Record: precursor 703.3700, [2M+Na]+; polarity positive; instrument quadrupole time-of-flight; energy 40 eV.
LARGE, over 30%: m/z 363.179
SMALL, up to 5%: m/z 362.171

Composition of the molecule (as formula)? C19H24N4O2.
